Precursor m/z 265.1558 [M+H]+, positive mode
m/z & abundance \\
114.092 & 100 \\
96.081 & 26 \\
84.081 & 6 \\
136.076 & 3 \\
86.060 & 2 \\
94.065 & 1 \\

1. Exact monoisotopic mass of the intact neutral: 264.1474
2. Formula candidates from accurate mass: C12H25O4P (-2.0 ppm), C14H20N2O3 (+4.3 ppm), C14H20F4 (-6.0 ppm); 12 CHNOPSFCl formulas within 10 ppm
3. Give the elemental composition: C14H20N2O3
4. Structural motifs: amide; alcohol; methoxy; tertiary amine; benzene ring; piperidine
5. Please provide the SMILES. COc1cccc(NC(=O)CN2CCCC(O)C2)c1
6. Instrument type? Bruker timsTOF Pro 2
7. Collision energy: 40 eV
8. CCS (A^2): 166.0
